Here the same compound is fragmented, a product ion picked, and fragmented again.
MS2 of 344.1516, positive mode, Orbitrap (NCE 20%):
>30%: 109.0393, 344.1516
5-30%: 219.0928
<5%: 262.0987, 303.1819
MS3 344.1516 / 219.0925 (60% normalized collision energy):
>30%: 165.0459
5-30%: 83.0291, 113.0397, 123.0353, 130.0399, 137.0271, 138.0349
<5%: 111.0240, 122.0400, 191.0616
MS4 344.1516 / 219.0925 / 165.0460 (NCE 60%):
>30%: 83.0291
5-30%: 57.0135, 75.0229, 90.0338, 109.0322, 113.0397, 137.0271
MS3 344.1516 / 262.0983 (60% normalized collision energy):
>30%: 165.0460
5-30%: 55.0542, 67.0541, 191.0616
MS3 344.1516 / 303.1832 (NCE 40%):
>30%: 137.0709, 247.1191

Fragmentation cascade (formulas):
C17H19FN5O2+, minus C5H7N3O gives C12H12FN2O+, minus C4H6 gives C8H6FN2O+
C17H19FN5O2+, minus C4H6N2 gives C13H13FN3O2+
Adduct	[M+H]+
Formula	C17H18FN5O2
Smiles	Cn1cc(C(=O)NC2CCN(c3nc4c(F)cccc4o3)CC2)cn1
